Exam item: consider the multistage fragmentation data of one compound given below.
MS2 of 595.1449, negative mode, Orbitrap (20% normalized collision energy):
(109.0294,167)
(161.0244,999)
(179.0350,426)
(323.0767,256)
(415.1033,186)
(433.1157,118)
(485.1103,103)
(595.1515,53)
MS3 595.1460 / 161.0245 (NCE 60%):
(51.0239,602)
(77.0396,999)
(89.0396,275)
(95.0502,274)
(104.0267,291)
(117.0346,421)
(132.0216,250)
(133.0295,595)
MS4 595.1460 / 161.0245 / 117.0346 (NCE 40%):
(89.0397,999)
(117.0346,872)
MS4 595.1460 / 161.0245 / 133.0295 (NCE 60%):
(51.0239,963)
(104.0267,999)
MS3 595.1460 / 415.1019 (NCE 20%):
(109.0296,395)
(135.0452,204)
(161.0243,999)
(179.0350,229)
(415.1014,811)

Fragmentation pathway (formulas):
C30H27O13-, minus C21H22O10 gives C9H5O3-, minus CO2 gives C8H5O-
C30H27O13-, minus C21H22O10 gives C9H5O3-, minus CO gives C8H5O2-
C30H27O13-, minus C9H8O4 gives C21H19O9-
ADDUCT	[M-H]-
FORMULA	C30H28O13
CLASS	Lipids and lipid-like molecules > Saccharolipids
SMILES	O=C1C=CC(O)(C=CC(=O)OCC2OC(Oc3ccc(O)cc3)C(O)C(OC(=O)C=CC3(O)C=CC(=O)C=C3)C2O)C=C1
